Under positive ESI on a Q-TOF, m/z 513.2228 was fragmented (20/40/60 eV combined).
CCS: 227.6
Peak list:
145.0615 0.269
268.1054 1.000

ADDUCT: [2M+Na]+
NEUTRAL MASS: 245.1164
FORMULA: C13H15N3O2
FRAGMENTS: 268.1054 C13H15N3NaO2+
